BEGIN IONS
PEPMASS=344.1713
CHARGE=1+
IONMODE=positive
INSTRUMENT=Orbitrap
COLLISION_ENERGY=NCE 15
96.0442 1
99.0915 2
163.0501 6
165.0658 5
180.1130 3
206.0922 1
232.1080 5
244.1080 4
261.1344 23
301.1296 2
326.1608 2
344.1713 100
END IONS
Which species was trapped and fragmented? [M+H]+
What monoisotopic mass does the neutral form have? 343.1644
Deduce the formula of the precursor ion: C17H22N5O3+
Can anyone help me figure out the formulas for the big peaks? 261.1344 C13H17N4O2+; 244.1080 C13H14N3O2+; 232.1080 C12H14N3O2+; 180.1130 C9H14N3O+; 165.0658 C8H9N2O2+; 163.0501 C8H7N2O2+
What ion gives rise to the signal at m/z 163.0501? C8H7N2O2+
Loss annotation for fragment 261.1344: C4H5NO
Candidate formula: C17H21N5O3
DBE: 10
What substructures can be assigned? amide; tertiary amine; pyridine; piperazine
Proposed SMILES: CNC(=O)c1ccc(C(=O)N2CCN(Cc3cc(C)no3)CC2)cn1
